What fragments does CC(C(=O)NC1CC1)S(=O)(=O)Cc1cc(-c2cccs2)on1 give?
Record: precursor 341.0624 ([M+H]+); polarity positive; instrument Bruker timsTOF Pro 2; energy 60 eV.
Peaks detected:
+++ [over 30%] | 109.0114; 110.9908; 136.0226 [C7H6NS+]
++ [5 to 30%] | 82.9950 [C4H3S+]; 92.0499 [C6H6N+]; 97.0111; 98.0609 [C5H8NO+]; 112.9865; 164.0169 [C8H6NOS+]
+ [up to 5%] | 65.0387; 77.0390; 80.0132 [C4H2NO+]; 103.0423; 108.0033; 112.0765 [C6H10NO+]; 121.0111; 122.0073 [C6H4NS+]; 135.0133 [C7H5NS+]; 137.0062; 138.0179
Collision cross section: 177.0
